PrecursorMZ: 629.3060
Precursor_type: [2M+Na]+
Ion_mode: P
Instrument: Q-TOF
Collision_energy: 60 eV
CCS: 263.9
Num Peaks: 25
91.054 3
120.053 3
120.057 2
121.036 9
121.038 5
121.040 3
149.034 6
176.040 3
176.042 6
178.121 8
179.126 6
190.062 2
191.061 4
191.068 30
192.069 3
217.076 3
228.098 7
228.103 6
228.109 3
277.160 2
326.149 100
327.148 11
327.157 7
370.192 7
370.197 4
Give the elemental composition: C16H21N3O3
Ion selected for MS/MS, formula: C32H42N6NaO6+
Motif-indicating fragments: 91.054 = benzyl/tropylium
Functional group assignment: amide, alcohol, tertiary amine, benzene ring
Best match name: 2-[(1-hydroxy-3-phenylpropan-2-yl)(methyl)amino]-N-(5-methyl-1,2-oxazol-3-yl)acetamide
Can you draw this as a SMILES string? Cc1cc(NC(=O)CN(C)C(CO)Cc2ccccc2)no1
